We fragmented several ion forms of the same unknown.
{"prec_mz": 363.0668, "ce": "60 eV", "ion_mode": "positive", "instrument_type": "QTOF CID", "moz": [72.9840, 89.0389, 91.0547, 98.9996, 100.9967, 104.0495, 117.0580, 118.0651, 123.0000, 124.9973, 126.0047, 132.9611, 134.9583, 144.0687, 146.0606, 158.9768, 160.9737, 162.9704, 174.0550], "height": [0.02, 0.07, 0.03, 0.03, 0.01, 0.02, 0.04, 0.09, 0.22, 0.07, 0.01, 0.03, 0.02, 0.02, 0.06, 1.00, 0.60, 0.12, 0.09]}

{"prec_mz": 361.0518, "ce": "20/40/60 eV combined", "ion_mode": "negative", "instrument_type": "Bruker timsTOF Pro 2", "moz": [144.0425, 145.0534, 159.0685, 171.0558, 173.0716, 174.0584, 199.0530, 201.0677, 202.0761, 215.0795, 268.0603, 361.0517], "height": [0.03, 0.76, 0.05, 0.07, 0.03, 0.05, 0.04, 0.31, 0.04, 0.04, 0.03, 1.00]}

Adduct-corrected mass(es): 362.0595 from 363.0668 as [M+H]+; 362.0591 from 361.0518 as [M-H]-.
So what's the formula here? C18H16Cl2N2O2. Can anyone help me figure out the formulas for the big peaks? from the [M-H]- precursor, 215.0795 C12H11N2O2-, 171.0558 C10H7N2O-, 144.0425 C9H6NO-. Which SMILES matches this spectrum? c1cc(Cl)cc(Cl)c1CN(C)C(=O)c1ccc2c(c1)CCC(=O)N2.
